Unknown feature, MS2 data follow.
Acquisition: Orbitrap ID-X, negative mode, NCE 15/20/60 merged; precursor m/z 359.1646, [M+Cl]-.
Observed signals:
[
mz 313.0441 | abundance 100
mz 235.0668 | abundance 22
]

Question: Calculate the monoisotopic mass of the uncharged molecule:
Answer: 324.1950
Question: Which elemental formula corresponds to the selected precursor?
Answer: C19H24ClN4O-
Question: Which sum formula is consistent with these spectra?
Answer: C19H24N4O
Question: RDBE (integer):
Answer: 10
Question: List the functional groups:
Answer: urea; benzene ring; piperidine; pyrrolidine; pyrazole
Question: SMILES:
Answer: O=C(Nc1ccc(C)c(C)c1)N1C2CCC1CC(n1cccn1)C2
